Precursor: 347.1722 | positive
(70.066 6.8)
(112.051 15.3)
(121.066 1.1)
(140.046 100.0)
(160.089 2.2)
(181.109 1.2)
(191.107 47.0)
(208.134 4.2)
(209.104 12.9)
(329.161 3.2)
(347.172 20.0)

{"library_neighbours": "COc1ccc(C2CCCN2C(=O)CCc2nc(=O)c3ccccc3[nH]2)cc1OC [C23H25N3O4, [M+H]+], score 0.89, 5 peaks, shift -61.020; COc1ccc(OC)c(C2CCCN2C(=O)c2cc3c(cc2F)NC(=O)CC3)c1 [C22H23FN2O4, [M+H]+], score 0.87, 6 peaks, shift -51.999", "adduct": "[M+H]+", "candidate_formulas": "C17H28ClFN2S (+1.0 ppm), C17H22N4O4 (+2.4 ppm), C11H23N8O3P (+5.3 ppm), C12H28FN2O6P (-5.7 ppm); 52 CHNOPSFCl formulas within 10 ppm", "formula": "C17H22N4O4", "fragments": "209.104 C9H13N4O2+; 191.107 C12H15O2+; 140.046 C5H6N3O2+; 112.051 C4H6N3O+; 70.066 C4H8N+", "smiles": "COc1ccc(C2CCCN2C(=O)Cn2cnn(C)c2=O)cc1OC", "instrument": "Bruker timsTOF Pro 2", "collision_energy": "20 eV", "ccs": "178.4"}
